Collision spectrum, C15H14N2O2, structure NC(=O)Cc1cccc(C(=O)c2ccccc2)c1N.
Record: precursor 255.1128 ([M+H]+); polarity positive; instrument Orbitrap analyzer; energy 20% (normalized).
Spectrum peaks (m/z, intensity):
ABUNDANT (above 30% of base peak)	210.0911	238.0857
LESS ABUNDANT (5-30%)	105.0334
LOW ABUNDANCE (below 5%)	160.0391	255.1122
